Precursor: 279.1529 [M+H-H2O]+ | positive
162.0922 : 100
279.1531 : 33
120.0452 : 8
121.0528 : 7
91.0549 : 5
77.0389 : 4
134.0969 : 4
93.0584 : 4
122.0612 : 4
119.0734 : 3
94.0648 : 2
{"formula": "C15H24N2O2S", "fragments": "162.0922 C10H12NO+, 121.0528 C7H7NO+, 120.0452 C7H6NO+", "smiles": "CSC(CO)C(C)NC(=O)c1cc(C)n(C2CC2)c1C", "instrument": "Bruker timsTOF Pro 2", "collision_energy": "stepped 20/40/60 eV", "ccs": "166.6"}
